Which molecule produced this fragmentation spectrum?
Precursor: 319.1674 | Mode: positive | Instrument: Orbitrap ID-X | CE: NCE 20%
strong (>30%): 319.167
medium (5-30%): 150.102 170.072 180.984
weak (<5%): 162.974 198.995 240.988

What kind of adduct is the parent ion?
[M+H]+
Which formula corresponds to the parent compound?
C15H19FN6O
Molecular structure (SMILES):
CCc1cnc(N2CCN(c3nc(C)c(F)c(=O)[nH]3)CC2)nc1
